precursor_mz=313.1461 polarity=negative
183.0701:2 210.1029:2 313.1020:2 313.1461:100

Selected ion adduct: [M-H]-. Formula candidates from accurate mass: C20H18N4 (+0.7 ppm), C16H23FO5 (+1.4 ppm), C10H16F2N10 (+2.0 ppm); 18 CHNOPSFCl formulas within 5 ppm. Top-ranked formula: C20H18N4. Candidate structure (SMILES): c1(-c2nc3nc(C)cc(C)n3c2Nc2ccccc2)ccccc1. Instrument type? Orbitrap ID-X. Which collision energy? 20% (normalized).
